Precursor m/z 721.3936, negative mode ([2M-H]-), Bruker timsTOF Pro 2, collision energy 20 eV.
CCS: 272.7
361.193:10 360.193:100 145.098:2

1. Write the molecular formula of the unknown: C19H27N3O4
2. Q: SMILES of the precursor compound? OC(=O)CN(CCN(C)C)C(=O)C1CCN(c2ccc(C)c(C)c2)C1=O
